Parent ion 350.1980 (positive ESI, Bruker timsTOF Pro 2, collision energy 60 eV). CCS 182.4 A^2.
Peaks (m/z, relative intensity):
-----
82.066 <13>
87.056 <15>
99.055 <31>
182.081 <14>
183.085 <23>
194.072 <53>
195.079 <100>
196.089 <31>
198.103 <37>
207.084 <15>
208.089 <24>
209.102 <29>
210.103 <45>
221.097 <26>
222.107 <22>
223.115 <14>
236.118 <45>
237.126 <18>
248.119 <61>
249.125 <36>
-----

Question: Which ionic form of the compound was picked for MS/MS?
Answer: [M+H]+
Question: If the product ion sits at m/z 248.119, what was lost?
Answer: C4H10N2O
Question: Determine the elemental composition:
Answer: C20H23N5O
Question: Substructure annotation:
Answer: aniline nitrogen, nitrile, urea, benzene ring, pyridine, piperidine
Question: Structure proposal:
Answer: n1cc(C#N)c(N2CCCC(N3CCNC3=O)C2)c2cc(C)cc(C)c12
Question: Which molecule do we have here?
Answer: 6,8-dimethyl-4-[3-(2-oxoimidazolidin-1-yl)piperidin-1-yl]quinoline-3-carbonitrile
